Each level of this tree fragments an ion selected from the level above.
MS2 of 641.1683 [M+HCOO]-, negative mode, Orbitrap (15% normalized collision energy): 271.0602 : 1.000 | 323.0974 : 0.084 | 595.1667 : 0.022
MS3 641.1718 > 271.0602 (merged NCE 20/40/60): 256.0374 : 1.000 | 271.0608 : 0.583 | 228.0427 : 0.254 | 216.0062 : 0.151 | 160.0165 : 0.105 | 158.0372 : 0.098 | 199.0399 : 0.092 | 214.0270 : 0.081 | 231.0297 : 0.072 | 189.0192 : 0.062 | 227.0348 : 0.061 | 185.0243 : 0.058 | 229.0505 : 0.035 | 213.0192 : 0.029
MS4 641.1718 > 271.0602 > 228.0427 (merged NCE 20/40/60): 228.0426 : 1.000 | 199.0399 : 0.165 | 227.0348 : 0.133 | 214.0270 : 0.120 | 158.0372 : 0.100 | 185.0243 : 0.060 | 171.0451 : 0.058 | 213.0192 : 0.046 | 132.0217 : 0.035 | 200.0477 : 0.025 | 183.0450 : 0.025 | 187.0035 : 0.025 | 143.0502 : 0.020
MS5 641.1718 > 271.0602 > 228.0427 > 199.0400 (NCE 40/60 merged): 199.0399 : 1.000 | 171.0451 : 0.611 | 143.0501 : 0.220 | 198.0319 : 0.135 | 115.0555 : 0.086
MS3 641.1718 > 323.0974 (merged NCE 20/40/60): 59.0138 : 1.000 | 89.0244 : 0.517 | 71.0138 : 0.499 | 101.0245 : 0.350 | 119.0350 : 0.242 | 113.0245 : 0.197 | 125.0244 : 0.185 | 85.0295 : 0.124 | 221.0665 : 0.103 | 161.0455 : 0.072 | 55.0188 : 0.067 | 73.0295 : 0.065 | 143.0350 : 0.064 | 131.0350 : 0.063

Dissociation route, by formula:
C28H33O17- -(C13H22O12)-> C15H11O5- -(C2H3O)-> C13H8O4- -(CHO)-> C12H7O3-
C28H33O17- -(C16H14O7)-> C12H19O10-
FORMULA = C27H32O15
NP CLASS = Polyketides; Xanthones; Methyl xanthones
SMILES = COc1cc(OC2OC(COC3OC(CO)C(O)C(O)C3O)C(O)C(O)C2O)c2c(c1)cc(O)c1c(=O)cc(C)oc12
NAME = Isorubrofusarin-6-O-|A-gentiobioside
